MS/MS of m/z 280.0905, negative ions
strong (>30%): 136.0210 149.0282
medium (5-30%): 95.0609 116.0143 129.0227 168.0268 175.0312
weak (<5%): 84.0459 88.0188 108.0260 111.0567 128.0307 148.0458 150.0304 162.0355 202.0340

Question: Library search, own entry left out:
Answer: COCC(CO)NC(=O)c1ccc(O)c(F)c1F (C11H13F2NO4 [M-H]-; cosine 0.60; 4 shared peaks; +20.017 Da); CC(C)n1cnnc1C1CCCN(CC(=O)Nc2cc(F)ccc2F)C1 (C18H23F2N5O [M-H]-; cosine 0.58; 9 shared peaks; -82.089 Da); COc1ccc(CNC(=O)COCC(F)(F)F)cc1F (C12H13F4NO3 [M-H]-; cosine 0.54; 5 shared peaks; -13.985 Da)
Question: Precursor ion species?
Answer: [M-H]-
Question: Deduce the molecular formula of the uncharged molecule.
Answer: C13H13F2N3O2
Question: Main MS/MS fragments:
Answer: 168.0268 C8H4F2NO-; 149.0282 C8H4FNO-; 136.0210 C7H3FNO-; 116.0143 C7H2NO-; 95.0609 C5H7N2-
Question: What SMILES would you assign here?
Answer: CCn1cc(OCC(=O)Nc2ccc(F)cc2F)cn1
Question: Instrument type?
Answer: Bruker timsTOF Pro 2
Question: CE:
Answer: 40 eV
Question: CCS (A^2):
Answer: 162.4
